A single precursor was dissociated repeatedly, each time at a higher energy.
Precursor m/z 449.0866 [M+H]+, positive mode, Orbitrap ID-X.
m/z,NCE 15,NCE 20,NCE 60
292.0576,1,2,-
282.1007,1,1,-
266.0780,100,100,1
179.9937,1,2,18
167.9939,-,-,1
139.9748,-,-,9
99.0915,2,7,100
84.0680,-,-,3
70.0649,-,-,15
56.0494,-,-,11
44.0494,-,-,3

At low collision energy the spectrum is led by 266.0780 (C12H16N3S2+); at high energy, 99.0915 (C5H11N2+) takes over.
{"fragments": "266.0780 C12H16N3S2+, 179.9937 C8H6NS2+, 99.0915 C5H11N2+, 70.0649 C4H8N+, 56.0494 C3H6N+", "formula": "C20H21ClN4O2S2", "smiles": "C1CN(Cc2nc(-c3cccs3)cs2)CCN1C(=O)Nc1cc(Cl)ccc1OC"}
